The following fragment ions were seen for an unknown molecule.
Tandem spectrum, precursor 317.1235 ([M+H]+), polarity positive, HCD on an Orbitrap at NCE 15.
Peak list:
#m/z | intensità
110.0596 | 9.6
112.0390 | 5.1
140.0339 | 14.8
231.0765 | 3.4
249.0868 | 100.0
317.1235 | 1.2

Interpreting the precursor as [M+H]+ gives M = 317.1235 - 1.0073, i.e. 316.1162 Da.
Neutral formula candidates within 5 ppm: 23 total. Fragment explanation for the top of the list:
C10H17ClN8O2 -0.2 ppm, 100%
C9H17N8O3P +0.3 ppm, 100%
C13H18F2N4OS -2.3 ppm, 96%
C15H16N4O4 -2.9 ppm, 100%
Tie-break: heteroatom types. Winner C15H16N4O4 (-2.9 ppm, RDBE 10); runner-up C10H17ClN8O2 needs more element kinds.
Peak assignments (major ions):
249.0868 C12H13N2O4+, loss of C3H4N2
231.0765 C12H11N2O3+, loss of C3H6N2O
140.0339 C6H6NO3+, loss of C9H11N3O
112.0390 C5H6NO2+, loss of C10H11N3O2
110.0596 C6H8NO+, loss of C9H9N3O3
Fragment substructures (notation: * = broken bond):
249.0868 *C(CNC(=O)CN1C(=O)CCC1=O)c1ccco1
140.0339 *C(=O)CN1C(=O)CCC1=O
112.0390 *CN1C(=O)CCC1=O
110.0596 *NCC(*)c1ccco1
The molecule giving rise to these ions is O=C(CN1C(=O)CCC1=O)NCC(c1ccco1)n1cccn1 (C15H16N4O4).
